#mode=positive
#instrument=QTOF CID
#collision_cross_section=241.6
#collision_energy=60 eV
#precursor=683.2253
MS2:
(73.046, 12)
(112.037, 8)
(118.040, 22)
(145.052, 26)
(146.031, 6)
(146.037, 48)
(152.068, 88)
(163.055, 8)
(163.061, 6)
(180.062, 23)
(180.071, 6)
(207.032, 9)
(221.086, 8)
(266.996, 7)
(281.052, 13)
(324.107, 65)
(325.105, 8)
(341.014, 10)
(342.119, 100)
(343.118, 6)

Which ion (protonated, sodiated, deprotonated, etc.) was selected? [2M+H]+. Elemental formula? C14H14F3N5O2. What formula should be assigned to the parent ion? C28H29F6N10O4+. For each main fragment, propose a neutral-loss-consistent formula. 324.107 C14H13F3N5O+; 152.068 C6H9F3N+; 118.040 C6H4N3+; 112.037 C3H5F3N+. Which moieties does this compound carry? amide; lactam; pyridine; imidazole; trifluoromethyl. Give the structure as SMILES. O=C(NC1CCCN(CC(F)(F)F)C1=O)c1ccc2nc[nH]c2n1.
